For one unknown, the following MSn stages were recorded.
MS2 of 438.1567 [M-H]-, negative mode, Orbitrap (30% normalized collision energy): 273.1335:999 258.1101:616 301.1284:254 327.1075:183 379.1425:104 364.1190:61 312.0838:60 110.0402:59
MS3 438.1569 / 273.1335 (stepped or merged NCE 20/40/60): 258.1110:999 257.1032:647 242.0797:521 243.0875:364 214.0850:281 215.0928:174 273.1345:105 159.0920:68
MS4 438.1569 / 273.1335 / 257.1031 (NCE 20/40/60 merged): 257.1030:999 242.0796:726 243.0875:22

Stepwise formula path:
C22H21FN5O4-, minus C8H4FNO2 gives C14H17N4O2-, minus CH4 gives C13H13N4O2-
Q: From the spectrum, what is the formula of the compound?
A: C22H22FN5O4
Q: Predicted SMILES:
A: CCCc1nc2c3cc(OC)c(OC)cc3n(CC(=O)Nc3ccc(F)cc3)c(=O)n2n1
